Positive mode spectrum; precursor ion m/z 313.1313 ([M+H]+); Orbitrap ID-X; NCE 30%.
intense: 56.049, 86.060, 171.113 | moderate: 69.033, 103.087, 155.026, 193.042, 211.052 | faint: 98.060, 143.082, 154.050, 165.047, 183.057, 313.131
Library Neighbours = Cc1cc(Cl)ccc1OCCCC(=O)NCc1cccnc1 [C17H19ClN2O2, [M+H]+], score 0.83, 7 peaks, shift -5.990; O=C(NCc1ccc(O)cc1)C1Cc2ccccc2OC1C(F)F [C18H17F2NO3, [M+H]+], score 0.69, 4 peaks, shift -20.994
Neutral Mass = 312.1241
Candidate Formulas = C15H21ClN2O3 (-0.1 ppm), C12H24O7S (-0.8 ppm), C9H22ClN6O2P (+3.2 ppm), C9H16N10OS (+3.5 ppm), C13H25FO3S2 (+3.6 ppm); 18 CHNOPSFCl formulas within 5 ppm
Formula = C15H21ClN2O3
Fragments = 171.113 C8H15N2O2+; 86.060 C4H8NO+; 56.049 C3H6N+
Groups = amide; benzene ring; morpholine; aryl chloride
Smiles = Cc1cc(Cl)ccc1OCCCC(=O)NN1CCOCC1
